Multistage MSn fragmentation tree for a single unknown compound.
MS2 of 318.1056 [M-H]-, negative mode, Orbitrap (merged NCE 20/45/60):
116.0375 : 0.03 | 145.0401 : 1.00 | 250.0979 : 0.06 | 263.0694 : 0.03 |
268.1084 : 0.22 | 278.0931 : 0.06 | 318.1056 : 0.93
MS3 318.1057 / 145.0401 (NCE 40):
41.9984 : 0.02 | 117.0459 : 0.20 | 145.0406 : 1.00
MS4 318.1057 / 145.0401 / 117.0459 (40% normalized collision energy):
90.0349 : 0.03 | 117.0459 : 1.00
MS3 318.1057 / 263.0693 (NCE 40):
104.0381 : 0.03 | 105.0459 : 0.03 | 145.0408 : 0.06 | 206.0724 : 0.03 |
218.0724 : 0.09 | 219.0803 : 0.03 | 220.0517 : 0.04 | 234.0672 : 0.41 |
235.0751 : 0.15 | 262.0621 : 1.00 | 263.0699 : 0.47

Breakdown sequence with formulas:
C16H14F2N3O2-, minus C8H9F2NO gives C8H5N2O-, minus CO gives C7H5N2-
C16H14F2N3O2-, minus CH5F2 gives C15H9N3O2-
What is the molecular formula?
C16H15F2N3O2
Give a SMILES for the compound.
O=C(c1cc2ccncc2c(=O)[nH]1)N1CCC2(CC1)CC2(F)F
